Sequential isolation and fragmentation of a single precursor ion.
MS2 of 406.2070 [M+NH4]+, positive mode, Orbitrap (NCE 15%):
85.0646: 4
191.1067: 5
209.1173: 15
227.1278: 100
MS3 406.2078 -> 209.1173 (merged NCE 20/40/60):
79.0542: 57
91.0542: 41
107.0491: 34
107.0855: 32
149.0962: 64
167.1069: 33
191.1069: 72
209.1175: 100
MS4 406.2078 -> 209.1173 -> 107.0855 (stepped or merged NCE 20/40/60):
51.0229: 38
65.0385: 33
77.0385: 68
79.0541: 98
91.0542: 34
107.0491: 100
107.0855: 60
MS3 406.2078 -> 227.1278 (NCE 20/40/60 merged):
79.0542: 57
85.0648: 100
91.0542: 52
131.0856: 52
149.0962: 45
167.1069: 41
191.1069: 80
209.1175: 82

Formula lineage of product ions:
C18H32NO9+ -(C6H15NO6)-> C12H17O3+ -(C4H6O3)-> C8H11+
C18H32NO9+ -(C6H13NO5)-> C12H19O4+
1. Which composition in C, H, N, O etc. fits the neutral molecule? C18H28O9
2. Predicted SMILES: O=C(O)CC1CCC(=O)C1CC=CCCOC1OC(CO)C(O)C(O)C1O
